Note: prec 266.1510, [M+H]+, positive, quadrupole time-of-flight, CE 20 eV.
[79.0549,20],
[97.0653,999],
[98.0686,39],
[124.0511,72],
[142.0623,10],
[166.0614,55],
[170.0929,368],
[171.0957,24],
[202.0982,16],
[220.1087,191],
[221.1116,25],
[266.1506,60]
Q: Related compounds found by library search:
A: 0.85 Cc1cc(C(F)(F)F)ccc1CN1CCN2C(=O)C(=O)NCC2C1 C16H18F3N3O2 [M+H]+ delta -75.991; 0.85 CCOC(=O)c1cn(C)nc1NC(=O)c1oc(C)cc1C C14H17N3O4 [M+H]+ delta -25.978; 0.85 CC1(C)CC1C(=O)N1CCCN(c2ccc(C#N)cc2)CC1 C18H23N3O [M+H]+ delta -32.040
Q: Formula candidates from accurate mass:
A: C10H20FN3O4 (-0.2 ppm), C11H24NO4P (-2.2 ppm), C13H19N3O3 (+4.1 ppm), C8H20ClN7O (+7.3 ppm), C7H20N7O2P (+8.0 ppm); 11 CHNOPSFCl formulas within 10 ppm
Q: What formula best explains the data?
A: C13H19N3O3
Q: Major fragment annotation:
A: 220.1087 C11H14N3O2+; 170.0929 C7H12N3O2+; 166.0614 C7H8N3O2+; 124.0511 C5H6N3O+; 97.0653 C6H9O+
Q: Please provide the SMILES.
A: CCOC(=O)c1cn(C)nc1NC(=O)C1CC1(C)C
